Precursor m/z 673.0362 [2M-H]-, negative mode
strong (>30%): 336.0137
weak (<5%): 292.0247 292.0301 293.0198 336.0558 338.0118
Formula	C12H16ClNO4S2
Precursor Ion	C24H31Cl2N2O8S4-
Fragments	336.0137 C12H15ClNO4S2-
Rdbe	5
Instrument	Bruker timsTOF Pro 2
Collision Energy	20 eV
Ccs	238.2
